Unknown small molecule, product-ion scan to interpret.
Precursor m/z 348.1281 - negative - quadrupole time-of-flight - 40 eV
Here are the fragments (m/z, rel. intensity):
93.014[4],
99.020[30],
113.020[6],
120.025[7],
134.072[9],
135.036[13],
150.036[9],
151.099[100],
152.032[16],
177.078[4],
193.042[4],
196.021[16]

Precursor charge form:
[M-H]-
Predicted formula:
C16H17F2N5O2
Structure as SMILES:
O=C(NCC(=O)N1CCCCC1c1nc[nH]n1)c1ccc(F)cc1F
